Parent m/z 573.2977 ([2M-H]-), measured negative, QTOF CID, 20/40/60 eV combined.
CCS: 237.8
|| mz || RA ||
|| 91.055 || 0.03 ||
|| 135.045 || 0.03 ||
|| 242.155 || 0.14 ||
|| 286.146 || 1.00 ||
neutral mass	287.1521
formula	C17H21NO3
fragments	286.146 C17H20NO3-; 242.155 C16H20NO-
smiles	O=C(Cc1cccc(C(=O)O)c1)NCC12CCC(CC1)C2
